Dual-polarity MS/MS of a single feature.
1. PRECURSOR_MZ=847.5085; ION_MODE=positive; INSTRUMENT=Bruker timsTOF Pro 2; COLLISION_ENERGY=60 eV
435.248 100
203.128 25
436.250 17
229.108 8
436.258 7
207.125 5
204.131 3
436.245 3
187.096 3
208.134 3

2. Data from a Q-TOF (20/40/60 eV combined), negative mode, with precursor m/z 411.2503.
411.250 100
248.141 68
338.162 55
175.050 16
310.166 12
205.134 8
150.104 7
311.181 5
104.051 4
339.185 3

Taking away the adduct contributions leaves 412.2596 from 847.5085 as [2M+Na]+; 412.2576 from 411.2503 as [M-H]-.
Formula	C22H32N6O2
Fragments	from the [2M+Na]+ precursor, 435.248 C22H32N6NaO2+; 207.125 C10H15N4O+
Smiles	CCN(CC)C(=O)C(NC(=O)NCCc1nnc2n1CCCCC2)c1ccccc1
